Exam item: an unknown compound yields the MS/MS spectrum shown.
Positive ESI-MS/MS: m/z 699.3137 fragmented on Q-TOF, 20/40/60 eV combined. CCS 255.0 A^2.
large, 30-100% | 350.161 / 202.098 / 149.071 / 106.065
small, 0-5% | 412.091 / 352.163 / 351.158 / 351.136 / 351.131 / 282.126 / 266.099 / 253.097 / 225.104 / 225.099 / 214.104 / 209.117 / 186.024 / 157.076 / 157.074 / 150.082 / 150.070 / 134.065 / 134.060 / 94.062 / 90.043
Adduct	[2M+H]+
Formula	C19H19N5O2
Smiles	n1cccn1C(C(=O)NCc1ccc(NC(N)=O)cc1)c1ccccc1
